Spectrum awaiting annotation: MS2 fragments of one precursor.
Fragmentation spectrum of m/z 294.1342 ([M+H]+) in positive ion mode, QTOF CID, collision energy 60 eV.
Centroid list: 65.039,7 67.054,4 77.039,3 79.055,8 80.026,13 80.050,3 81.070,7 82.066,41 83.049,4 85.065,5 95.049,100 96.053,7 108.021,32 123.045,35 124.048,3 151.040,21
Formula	C15H19NO5
Smiles	C(=O)(O)CC1CCN(C(=O)c2cc(OC)ccc2O)CC1
